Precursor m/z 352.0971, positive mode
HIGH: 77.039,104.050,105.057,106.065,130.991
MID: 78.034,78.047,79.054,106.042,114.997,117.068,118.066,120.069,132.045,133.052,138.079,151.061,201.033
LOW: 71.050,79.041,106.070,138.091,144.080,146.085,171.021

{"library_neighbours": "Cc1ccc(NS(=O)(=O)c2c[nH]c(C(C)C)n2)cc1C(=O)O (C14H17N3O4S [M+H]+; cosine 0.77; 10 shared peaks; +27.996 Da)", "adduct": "[M+H]+", "formula": "C15H17N3O5S", "fragments": "130.991 C3H3N2O2S+, 106.065 C7H8N+, 105.057 C7H7N+, 104.050 C7H6N+, 77.039 C6H5+", "diagnostic_ions": "77.039 = phenyl", "smiles": "Cc1ccc(NS(=O)(=O)c2cnn(C3CCOC3)c2)cc1C(=O)O", "instrument": "Bruker timsTOF Pro 2", "collision_energy": "60 eV", "ccs": "177.3"}
